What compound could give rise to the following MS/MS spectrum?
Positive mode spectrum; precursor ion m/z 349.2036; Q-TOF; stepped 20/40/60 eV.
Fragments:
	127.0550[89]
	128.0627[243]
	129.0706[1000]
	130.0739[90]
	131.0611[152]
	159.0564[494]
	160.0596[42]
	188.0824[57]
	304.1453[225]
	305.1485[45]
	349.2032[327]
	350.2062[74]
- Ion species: [M+H]+
- What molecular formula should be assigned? C21H24N4O
- Assigned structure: Cc1nc2c(C(=O)NCC3(N(C)C)Cc4ccccc4C3)cccc2[nH]1
